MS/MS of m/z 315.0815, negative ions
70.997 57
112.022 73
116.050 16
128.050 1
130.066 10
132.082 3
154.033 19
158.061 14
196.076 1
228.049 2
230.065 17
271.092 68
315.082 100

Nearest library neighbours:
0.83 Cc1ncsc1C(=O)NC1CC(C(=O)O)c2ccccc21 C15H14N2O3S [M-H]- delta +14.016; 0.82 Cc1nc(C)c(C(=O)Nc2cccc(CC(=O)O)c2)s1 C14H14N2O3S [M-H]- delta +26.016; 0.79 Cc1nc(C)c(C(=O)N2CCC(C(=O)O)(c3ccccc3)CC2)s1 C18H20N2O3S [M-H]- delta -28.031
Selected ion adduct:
[M-H]-
Formulas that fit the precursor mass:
C10H15F3N2O6 (+1.8 ppm), C16H16N2O3S (+1.9 ppm), C14H13FN6S (-5.9 ppm), C13H18Cl2N4O (+9.5 ppm); 64 CHNOPSFCl formulas within 10 ppm
Candidate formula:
C16H16N2O3S
Determine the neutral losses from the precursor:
CO2 (carbon dioxide) to 271.092
Does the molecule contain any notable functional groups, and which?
carboxylic acid; amide; benzene ring; thiazole
Enter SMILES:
Cc1nc(C)c(C(=O)N2CC(CC(=O)O)c3ccccc32)s1
Instrument:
Bruker timsTOF Pro 2
Energy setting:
20/40/60 eV combined
CCS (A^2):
180.9
